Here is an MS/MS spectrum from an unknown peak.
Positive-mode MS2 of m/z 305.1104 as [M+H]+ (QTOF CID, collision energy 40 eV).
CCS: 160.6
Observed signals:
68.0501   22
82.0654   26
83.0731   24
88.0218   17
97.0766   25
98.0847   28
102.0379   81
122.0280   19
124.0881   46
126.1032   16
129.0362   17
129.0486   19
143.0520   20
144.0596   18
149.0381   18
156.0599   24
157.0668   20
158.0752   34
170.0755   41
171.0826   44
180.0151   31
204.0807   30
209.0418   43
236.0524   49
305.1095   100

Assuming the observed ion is [M+H]+, M is 305.1104 - 1.0073 = 304.1031 Da.
47 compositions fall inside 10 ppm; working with C11H20N4O2S2 (+1.2 ppm; RDBE 4).
Peak-by-peak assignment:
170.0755 C7H12N3S+, loss of C4H9NO2S
158.0752 C6H12N3S+, loss of C5H9NO2S
102.0379 C4H8NS+, loss of C7H13N3O2S
98.0847 C5H10N2+, loss of C6H11N2O2S2
97.0766 C5H9N2+, loss of C6H12N2O2S2
83.0731 C5H9N+, loss of C6H12N3O2S2
82.0654 C5H8N+, loss of C6H13N3O2S2
Portions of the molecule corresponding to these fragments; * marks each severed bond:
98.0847 *N1CCCN(*)CC1
97.0766 *N1CCCN(*)CC1
Best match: 1-methanesulfonyl-4-(3-propyl-1,2,4-thiadiazol-5-yl)-1,4-diazepane (C11H20N4O2S2), SMILES CCCc1nsc(N2CCCN(S(C)(=O)=O)CC2)n1
